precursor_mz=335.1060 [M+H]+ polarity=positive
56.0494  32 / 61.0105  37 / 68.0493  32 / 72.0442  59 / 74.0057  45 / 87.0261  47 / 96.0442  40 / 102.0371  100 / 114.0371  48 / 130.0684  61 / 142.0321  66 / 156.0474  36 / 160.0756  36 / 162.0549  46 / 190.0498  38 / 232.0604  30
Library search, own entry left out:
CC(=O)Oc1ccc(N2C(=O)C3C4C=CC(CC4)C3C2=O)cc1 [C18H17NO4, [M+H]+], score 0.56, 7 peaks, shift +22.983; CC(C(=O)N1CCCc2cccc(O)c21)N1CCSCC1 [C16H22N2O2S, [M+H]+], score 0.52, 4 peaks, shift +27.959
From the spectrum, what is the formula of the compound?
C16H18N2O4S
Groups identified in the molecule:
ester; imide; methoxy; tertiary amine; thioether; benzene ring
What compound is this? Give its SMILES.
COC(=O)c1ccc(N2C(=O)CC(N3CCSCC3)C2=O)cc1
MS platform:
Orbitrap ID-X
CE:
NCE 60
